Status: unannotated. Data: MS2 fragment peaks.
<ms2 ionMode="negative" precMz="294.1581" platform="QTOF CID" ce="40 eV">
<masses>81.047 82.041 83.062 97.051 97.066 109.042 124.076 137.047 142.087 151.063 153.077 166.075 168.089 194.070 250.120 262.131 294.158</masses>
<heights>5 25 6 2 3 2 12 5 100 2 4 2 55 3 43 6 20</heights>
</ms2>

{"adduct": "[M-H]-", "formula": "C13H21N5O3", "smiles": "COC1CCCCN(CC(=O)NCc2cnnn2C)C1=O"}
